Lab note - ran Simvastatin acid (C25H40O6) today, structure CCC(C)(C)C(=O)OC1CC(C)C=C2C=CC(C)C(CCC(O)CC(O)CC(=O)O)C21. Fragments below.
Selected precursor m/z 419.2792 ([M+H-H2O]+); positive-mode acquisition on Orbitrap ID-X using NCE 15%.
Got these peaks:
over 30%:
173.1324, 199.1481, 225.1638, 243.1743, 267.1743, 285.1851
5 to 30%:
125.0593, 143.0703, 201.1637, 239.1795, 249.1634, 303.1958
